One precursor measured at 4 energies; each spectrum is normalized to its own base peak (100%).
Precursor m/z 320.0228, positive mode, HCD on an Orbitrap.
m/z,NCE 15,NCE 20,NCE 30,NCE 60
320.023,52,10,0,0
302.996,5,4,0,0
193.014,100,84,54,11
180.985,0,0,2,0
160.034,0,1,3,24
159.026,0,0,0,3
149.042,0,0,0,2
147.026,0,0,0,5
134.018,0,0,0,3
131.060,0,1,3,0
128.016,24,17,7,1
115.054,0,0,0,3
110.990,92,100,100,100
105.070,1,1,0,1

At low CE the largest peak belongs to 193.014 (C10H9S2+); by high CE, 110.990 (C5H3OS+) is largest.
Adduct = [M+H]+
Formula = C15H13NOS3
Name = N-(2-{[2,2'-bithiophene]-5-yl}ethyl)thiophene-2-carboxamide
Smiles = c1(CCNC(=O)c2cccs2)ccc(-c2cccs2)s1
